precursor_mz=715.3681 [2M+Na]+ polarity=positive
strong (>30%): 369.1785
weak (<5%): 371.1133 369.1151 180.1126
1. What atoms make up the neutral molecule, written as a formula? C19H26N2O4
2. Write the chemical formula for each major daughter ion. 369.1785 C19H26N2NaO4+
3. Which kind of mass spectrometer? Bruker timsTOF Pro 2
4. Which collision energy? 20/40/60 eV combined
5. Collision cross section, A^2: 263.8
